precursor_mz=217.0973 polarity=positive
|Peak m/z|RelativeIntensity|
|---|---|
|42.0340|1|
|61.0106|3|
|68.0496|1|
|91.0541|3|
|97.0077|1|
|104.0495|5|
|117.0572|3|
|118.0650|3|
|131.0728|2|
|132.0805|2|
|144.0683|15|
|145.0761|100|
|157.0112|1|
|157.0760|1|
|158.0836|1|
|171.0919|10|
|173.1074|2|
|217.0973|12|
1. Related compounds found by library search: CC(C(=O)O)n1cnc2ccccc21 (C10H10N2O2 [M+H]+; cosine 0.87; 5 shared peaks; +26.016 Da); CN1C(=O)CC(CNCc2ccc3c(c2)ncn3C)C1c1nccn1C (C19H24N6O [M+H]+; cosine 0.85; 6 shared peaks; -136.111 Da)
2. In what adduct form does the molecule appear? [M+H]+
3. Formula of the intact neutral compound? C12H12N2O2
4. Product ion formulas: 171.0919 C11H11N2+, 145.0761 C9H9N2+, 144.0683 C9H8N2+
5. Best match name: 2-(2-phenyl-1H-imidazol-1-yl)propanoic acid
6. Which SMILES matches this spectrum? CC(C(=O)O)n1ccnc1-c1ccccc1
7. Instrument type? Orbitrap ID-X
8. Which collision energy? NCE 45
